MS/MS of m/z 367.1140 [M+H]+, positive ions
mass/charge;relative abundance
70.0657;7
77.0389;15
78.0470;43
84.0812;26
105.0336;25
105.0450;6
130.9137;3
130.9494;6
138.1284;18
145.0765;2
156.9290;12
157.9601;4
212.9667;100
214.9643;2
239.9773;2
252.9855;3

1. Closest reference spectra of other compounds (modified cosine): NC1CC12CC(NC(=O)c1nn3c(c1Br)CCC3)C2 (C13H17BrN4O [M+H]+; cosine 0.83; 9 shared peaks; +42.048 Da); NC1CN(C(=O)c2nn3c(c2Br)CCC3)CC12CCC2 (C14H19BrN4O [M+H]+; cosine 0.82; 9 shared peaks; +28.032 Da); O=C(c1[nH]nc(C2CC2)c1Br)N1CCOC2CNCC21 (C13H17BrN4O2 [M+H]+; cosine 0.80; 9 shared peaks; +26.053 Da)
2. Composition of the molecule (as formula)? C16H23BrN4O
3. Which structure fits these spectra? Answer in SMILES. Brc1c(C2CC2)n[nH]c1C(=O)N1CCC(N2CCCC2)C1C
4. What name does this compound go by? 1'-(4-bromo-3-cyclopropyl-1H-pyrazole-5-carbonyl)-2'-methyl-1,3'-bipyrrolidine
5. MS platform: Bruker timsTOF Pro 2
6. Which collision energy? 60 eV
